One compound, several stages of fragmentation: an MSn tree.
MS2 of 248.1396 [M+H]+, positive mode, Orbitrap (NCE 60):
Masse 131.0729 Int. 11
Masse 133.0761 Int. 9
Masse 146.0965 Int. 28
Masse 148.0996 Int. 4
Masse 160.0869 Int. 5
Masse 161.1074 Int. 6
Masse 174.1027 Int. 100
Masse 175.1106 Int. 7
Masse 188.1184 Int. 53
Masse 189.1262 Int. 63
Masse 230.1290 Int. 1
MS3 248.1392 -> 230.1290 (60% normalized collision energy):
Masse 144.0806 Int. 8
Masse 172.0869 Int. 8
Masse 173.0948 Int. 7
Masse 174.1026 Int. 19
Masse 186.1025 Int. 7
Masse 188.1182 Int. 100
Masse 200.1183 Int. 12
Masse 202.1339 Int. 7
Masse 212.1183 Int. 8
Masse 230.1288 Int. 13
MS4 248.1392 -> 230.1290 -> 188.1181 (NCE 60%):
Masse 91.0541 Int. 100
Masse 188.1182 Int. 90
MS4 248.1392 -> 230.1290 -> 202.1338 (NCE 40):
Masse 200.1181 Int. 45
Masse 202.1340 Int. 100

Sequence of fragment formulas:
C13H18N3O2+ -(H2O)-> C13H16N3O+ -(C2H2O)-> C11H14N3+
C13H18N3O2+ -(H2O)-> C13H16N3O+ -(CO)-> C12H16N3+
{"formula": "C13H17N3O2", "smiles": "Cc1nc2c(c(C)nn2C)c(C)c1CCC(=O)O", "name": "3-{tetramethyl-1H-pyrazolo[3,4-b]pyridin-5-yl}propanoic acid"}
